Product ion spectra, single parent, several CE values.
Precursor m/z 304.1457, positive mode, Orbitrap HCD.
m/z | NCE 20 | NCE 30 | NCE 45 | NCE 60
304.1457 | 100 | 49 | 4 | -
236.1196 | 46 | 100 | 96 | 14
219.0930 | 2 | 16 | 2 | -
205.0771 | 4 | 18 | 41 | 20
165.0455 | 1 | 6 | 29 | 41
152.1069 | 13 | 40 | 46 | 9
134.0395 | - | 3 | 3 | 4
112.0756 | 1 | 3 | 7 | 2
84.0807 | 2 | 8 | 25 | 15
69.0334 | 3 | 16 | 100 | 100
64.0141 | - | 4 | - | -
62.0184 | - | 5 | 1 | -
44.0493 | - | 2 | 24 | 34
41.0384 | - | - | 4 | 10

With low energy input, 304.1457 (C16H19FN3O2+) is the prominent product ion; with high energy input, 69.0334 (C4H5O+) is.
{"adduct": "[M+H]+", "formula": "C16H18FN3O2", "smiles": "CN(CC1CN(c2nc3ccc(F)cc3o2)C1)C(=O)C1CC1"}
